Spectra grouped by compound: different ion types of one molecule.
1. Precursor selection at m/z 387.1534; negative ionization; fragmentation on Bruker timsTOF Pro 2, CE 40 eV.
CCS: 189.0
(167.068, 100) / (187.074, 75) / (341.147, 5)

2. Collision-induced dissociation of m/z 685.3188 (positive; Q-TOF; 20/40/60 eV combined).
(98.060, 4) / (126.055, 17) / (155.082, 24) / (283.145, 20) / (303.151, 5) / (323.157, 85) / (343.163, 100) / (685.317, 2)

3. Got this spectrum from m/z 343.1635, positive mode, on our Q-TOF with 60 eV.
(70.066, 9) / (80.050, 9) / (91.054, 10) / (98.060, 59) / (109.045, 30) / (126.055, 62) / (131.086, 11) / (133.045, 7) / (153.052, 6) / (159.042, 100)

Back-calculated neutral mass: 342.1552 from 387.1534 as [M+HCOO]-, 342.1558 from 685.3188 as [2M+H]+, 342.1562 from 343.1635 as [M+H]+.
{"formula": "C17H21F3N2O2", "fragments": "from the [2M+H]+ precursor, 343.163 C17H22F3N2O2+; 323.157 C17H21F2N2O2+; 155.082 C7H11N2O2+; 126.055 C6H8NO2+; 98.060 C5H8NO+", "smiles": "CC(C)(CNC(=O)C1CCNC(=O)C1)c1ccc(C(F)(F)F)cc1", "name": "N-{2-methyl-2-[4-(trifluoromethyl)phenyl]propyl}-2-oxopiperidine-4-carboxamide"}
